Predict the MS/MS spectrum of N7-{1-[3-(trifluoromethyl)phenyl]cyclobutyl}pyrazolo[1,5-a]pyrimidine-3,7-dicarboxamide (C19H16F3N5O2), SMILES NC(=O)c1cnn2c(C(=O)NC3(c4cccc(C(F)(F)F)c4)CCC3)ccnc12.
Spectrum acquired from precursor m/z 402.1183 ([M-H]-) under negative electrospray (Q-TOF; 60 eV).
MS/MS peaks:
77.0137;0.06,91.0291;0.17,116.0240;0.03 = C6H2N3-,118.0406;0.33 = C6H4N3-,135.0295;0.02,161.0465;1.00 = C7H5N4O-
CCS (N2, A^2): 203.3
